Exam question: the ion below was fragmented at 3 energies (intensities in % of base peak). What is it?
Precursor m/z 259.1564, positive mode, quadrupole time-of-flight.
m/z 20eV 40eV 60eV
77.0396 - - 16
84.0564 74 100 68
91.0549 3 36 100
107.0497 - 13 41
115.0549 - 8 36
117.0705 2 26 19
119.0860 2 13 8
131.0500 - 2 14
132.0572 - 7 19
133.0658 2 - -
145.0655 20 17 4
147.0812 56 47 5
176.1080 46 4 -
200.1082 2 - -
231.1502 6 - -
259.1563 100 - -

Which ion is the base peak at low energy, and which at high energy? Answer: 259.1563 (C14H19N4O+) and 91.0549 (C7H7+), respectively.
Precursor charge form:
[M+H]+
Which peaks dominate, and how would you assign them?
176.1080 C11H14NO+; 147.0812 C10H11O+; 145.0655 C10H9O+; 132.0572 C7H6N3+; 131.0500 C9H7O+; 119.0860 C9H11+; 117.0705 C9H9+; 115.0549 C9H7+
Give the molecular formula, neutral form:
C14H18N4O
Canonical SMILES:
C1COc2ccccc2C1CNCc1cnnn1C
